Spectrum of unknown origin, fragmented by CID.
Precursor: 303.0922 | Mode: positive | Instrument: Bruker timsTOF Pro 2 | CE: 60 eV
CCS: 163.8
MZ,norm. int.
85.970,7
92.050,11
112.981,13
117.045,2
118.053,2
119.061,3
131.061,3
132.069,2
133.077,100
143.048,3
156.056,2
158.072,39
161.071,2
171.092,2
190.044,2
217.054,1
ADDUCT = [M+H]+
FORMULA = C14H14N4O2S
SMILES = CC1CN(C(=O)c2cnsn2)c2ccccc2N(C)C1=O
